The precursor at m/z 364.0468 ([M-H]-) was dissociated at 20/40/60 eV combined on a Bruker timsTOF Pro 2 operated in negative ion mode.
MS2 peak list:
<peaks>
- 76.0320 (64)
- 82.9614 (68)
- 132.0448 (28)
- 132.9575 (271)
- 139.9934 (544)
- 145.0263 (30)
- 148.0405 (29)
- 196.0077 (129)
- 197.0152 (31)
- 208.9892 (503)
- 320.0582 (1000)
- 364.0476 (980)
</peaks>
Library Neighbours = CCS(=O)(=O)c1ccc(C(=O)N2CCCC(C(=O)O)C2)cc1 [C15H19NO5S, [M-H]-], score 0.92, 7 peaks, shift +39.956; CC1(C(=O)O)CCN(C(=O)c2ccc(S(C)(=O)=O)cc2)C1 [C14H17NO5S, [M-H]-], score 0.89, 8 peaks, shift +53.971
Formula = C14H14F3NO5S
Smiles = O=C(O)C1CCCN(C(=O)c2ccc(S(=O)(=O)C(F)(F)F)cc2)C1
